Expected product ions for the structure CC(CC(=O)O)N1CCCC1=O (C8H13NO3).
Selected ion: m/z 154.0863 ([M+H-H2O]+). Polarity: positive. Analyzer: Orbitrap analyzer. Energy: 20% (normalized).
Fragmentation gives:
| Peak m/z | INTENSITY | annotation |
| ----- | ----- | ----- |
| 69.033 | 15 | C4H5O+ |
| 86.060 | 9 | C4H8NO+ |
| 112.075 | 100 | C6H10NO+ |
| 154.086 | 10 | C8H12NO2+ |
